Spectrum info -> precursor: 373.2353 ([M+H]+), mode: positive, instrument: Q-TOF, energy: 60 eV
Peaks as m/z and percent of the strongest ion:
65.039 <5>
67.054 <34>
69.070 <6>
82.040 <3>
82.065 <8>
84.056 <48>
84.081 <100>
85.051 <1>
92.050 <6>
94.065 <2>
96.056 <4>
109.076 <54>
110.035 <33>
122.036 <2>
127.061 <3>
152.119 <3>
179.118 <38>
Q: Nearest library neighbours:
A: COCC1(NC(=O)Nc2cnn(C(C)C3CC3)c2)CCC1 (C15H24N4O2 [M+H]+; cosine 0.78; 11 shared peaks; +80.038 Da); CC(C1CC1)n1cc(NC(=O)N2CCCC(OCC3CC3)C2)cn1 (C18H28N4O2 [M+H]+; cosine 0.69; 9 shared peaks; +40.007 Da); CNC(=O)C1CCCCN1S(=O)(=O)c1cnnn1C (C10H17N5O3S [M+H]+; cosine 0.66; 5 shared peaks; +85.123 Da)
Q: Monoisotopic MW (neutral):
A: 372.2274
Q: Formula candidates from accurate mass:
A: C21H31F3O2 (+1.1 ppm), C19H28N6O2 (+1.7 ppm), C18H32F4O3 (-2.0 ppm), C16H32ClF3N4 (+3.4 ppm), C11H33ClN10S (-5.0 ppm); 42 CHNOPSFCl formulas within 10 ppm
Q: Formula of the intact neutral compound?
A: C19H28N6O2
Q: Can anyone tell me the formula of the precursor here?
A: C19H29N6O2+
Q: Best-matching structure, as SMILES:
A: CC(C)c1nc(C2(NC(=O)Nc3cnn(C(C)C4CC4)c3)CCCC2)no1
